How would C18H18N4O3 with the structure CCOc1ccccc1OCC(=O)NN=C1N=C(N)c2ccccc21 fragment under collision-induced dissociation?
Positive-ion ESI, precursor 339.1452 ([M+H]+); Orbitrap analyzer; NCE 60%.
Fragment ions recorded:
strong (>30%): 95.0490 [C6H7O+] 129.0447 [C8H5N2+] 144.0557 [C8H6N3+] 145.0635 [C8H7N3+] 146.0713 [C8H8N3+] 158.0713 [C9H8N3+] 159.0792 [C9H9N3+] 160.0744 [C8H8N4+]
medium (5-30%): 93.0334 [C6H5O+] 122.0362 [C7H6O2+] 131.0603 [C8H7N2+] 132.0681 [C8H8N2+] 145.0759 161.0823 [C8H9N4+] 173.0824 [C9H9N4+] 185.0586
